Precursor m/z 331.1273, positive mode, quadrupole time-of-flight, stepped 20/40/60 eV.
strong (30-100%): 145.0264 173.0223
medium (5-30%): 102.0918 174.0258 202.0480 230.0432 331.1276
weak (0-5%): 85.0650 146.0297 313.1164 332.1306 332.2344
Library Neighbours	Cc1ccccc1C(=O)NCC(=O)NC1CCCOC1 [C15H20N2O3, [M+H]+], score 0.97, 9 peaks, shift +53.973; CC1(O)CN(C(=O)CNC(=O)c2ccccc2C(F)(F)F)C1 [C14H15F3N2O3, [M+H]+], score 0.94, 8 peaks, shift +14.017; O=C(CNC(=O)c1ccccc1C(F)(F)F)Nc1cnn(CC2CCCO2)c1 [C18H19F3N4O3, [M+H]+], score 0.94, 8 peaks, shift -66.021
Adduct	[M+H]+
Candidate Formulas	C10H15FN8O4 (0.0 ppm), C15H17F3N2O3 (+2.7 ppm), C14H25ClF2O2S (-9.6 ppm); 66 CHNOPSFCl formulas within 10 ppm
Formula	C15H17F3N2O3
Precursor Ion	C15H18F3N2O3+
Fragments	230.0432 C10H7F3NO2+, 202.0480 C9H7F3NO+, 145.0264 C7H4F3+, 102.0918 C5H12NO+
Smiles	O=C(CNC(=O)c1ccc(C(F)(F)F)cc1)NCC1CCOC1
Name	N-[(oxolan-3-yl)methyl]-2-{[4-(trifluoromethyl)phenyl]formamido}acetamide
